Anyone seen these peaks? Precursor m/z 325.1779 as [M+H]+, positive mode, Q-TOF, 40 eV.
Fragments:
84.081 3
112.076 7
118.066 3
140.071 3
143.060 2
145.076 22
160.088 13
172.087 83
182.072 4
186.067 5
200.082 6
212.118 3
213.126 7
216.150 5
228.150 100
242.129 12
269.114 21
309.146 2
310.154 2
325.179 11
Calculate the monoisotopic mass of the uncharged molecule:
324.1699
Which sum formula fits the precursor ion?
C17H21N6O+
Assign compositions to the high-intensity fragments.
269.114 C13H13N6O+, 242.129 C14H16N3O+, 228.150 C14H18N3+, 200.082 C11H10N3O+, 186.067 C10H8N3O+, 172.087 C10H10N3+, 160.088 C9H10N3+, 145.076 C9H9N2+
Suggest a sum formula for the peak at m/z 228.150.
C14H18N3+
Which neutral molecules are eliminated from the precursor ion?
C4H8 (butene) to 269.114
Elemental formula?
C17H20N6O
Ring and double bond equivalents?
11
What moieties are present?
amide; benzene ring; pyrazole
SMILES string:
CC(C)(C)c1cc(NC(=O)Cn2cncn2)n(-c2ccccc2)n1
